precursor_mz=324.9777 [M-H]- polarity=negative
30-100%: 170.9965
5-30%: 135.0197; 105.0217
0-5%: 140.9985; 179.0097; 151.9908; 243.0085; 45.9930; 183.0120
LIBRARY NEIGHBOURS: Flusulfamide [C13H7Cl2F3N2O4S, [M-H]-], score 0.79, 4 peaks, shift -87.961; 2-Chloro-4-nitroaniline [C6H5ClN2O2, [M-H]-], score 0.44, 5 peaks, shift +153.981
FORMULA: C13H8Cl2N2O4
PRECURSOR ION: C13H7Cl2N2O4-
SMILES: c1cc(NC(=O)c2cc(Cl)ccc2O)c(Cl)cc1[N+](=O)[O-]
NAME: niclosamide
INSTRUMENT: Orbitrap ID-X
COLLISION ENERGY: NCE 60%
